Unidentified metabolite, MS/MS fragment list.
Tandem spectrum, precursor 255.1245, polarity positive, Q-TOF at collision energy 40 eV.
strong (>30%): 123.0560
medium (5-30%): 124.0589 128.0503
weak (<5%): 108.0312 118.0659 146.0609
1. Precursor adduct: [M+H]+
2. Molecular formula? C14H14N4O
3. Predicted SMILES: CCc1cc(C(=O)Nc2ccc(CC#N)cc2)[nH]n1
4. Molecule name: N-[4-(cyanomethyl)phenyl]-3-ethyl-1H-pyrazole-5-carboxamide
